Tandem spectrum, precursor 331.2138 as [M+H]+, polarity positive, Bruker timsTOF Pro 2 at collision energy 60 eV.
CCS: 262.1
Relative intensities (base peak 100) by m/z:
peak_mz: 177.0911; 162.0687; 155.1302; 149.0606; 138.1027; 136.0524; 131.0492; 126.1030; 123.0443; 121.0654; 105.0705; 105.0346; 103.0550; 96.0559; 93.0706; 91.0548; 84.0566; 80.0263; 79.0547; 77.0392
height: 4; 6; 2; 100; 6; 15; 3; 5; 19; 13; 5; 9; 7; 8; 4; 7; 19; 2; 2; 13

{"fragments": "149.0606 C9H9O2+, 123.0443 C7H7O2+, 121.0654 C8H9O+, 105.0346 C7H5O+, 96.0559 C4H6N3+, 91.0548 C7H7+, 84.0566 C3H6N3+, 77.0392 C6H5+", "formula": "C18H26N4O2", "rdbe": "8", "smiles": "CCCn1c(C)nnc1CNC(CC)c1ccc2c(c1)OCCO2"}
